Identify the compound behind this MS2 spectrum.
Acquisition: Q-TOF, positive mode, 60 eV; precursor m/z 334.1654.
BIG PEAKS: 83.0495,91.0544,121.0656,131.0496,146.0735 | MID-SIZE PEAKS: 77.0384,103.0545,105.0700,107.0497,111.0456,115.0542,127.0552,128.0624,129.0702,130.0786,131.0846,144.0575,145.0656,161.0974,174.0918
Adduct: [M+H]+
Neutral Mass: 333.1576
Precursor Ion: C18H24NO5+
Fragments: 146.0735 C10H10O+, 131.0496 C9H7O+, 121.0656 C8H9O+, 91.0544 C7H7+, 83.0495 C5H7O+
Diagnostic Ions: 91.0544 = benzyl/tropylium; 77.0384 = phenyl
Formula: C18H23NO5
Rdbe: 8
Groups: amide, alcohol, methoxy, benzene ring, pyrrolidine
Smiles: COc1ccc(C2CCCN2C(=O)C2=CC(O)C(O)C(O)C2)cc1
